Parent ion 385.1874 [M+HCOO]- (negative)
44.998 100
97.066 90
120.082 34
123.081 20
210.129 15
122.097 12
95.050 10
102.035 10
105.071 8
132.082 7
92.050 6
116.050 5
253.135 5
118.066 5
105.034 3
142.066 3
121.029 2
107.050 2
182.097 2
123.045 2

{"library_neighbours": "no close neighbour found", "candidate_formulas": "C14H24F4N4O (+1.7 ppm), C19H24N4O2 (-2.1 ppm), C10H26FN8O2P (-2.5 ppm), C12H29N4O5P (+4.8 ppm); 19 CHNOPSFCl formulas within 5 ppm", "formula": "C19H24N4O2", "fragments": "132.082 C9H10N-; 120.082 C8H10N-; 116.050 C8H6N-; 102.035 C7H4N-; 97.066 C6H9O-", "smiles": "O=C(NC1CC1)C(c1ccccc1)n1cc(C2(O)CCCCC2)nn1", "instrument": "Orbitrap ID-X", "collision_energy": "NCE 60%"}
